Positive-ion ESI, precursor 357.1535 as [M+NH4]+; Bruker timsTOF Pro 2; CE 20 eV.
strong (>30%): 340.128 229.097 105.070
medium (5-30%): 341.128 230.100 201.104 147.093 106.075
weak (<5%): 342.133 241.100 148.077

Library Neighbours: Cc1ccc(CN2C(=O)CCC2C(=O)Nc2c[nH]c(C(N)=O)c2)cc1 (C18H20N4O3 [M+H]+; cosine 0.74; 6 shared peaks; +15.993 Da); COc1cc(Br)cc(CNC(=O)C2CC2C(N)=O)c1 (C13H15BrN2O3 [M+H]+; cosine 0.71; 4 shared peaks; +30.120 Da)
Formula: C16H16F3N3O2
Fragments: 340.128 C16H17F3N3O2+, 229.097 C13H13N2O2+
Name: 4-{3-[(4-methylphenyl)methyl]-1,2,4-oxadiazol-5-yl}-1-(2,2,2-trifluoroethyl)pyrrolidin-2-one
Smiles: Cc1ccc(Cc2noc(C3CC(=O)N(CC(F)(F)F)C3)n2)cc1
